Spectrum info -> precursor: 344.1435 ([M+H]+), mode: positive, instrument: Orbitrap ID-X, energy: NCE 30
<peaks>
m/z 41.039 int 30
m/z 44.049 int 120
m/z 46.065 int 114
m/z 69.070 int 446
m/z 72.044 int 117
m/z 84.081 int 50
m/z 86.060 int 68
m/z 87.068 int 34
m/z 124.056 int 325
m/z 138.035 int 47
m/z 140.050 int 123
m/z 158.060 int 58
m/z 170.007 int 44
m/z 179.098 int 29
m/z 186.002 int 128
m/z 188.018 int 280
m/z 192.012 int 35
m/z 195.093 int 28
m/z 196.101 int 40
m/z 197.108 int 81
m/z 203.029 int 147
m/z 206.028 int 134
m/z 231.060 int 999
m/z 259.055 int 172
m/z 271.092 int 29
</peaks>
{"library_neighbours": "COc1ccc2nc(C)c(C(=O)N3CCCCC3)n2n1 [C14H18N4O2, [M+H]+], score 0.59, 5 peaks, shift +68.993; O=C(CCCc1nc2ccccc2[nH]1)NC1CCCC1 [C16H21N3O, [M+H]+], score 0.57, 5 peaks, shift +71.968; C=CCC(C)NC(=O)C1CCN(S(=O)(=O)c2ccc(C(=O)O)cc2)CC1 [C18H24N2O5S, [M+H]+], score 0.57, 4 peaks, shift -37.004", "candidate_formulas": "C14H24ClF2NO4 (+0.1 ppm), C26H17N (+0.4 ppm), C15H22FN3O3S (-1.1 ppm), C16H26NO3PS (-2.6 ppm), C13H22ClN7S (+4.8 ppm); 27 CHNOPSFCl formulas within 5 ppm", "formula": "C15H22FN3O3S", "fragments": "231.060 C9H12FN2O2S+, 124.056 C7H7FN+, 69.070 C5H9+", "rdbe": "6", "groups": "amide; aniline nitrogen; sulfonamide; benzene ring; aryl fluoride", "smiles": "CC1CC(NS(=O)(=O)c2cc(F)ccc2NCC(=O)N(C)C)C1"}
